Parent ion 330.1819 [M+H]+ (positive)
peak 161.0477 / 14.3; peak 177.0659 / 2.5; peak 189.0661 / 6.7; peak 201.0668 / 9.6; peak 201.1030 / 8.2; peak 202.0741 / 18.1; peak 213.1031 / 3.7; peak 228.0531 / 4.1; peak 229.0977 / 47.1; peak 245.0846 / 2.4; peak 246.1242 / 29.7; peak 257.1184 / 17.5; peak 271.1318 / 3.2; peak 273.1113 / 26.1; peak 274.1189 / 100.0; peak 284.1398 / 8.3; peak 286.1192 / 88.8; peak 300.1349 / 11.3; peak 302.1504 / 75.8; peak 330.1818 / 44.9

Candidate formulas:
C18H23N3O3 (+2.1 ppm), C17H28ClNO3 (-3.5 ppm), C10H28ClN7OS (-5.6 ppm); 35 CHNOPSFCl formulas within 10 ppm
Determine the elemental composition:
C18H23N3O3
Peak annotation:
302.1504 C16H20N3O3+; 286.1192 C15H16N3O3+; 274.1189 C14H16N3O3+; 246.1242 C13H16N3O2+; 229.0977 C13H13N2O2+
Detected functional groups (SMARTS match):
amide; benzene ring; pyridine; pyrrolidine
Assigned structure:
CCOc1cc2nccc(N3CCC(C(N)=O)C3)c2cc1OCC
Molecule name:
1-(6,7-diethoxyquinolin-4-yl)pyrrolidine-3-carboxamide
MS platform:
Bruker timsTOF Pro 2
Energy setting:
40 eV
Collision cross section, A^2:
183.1
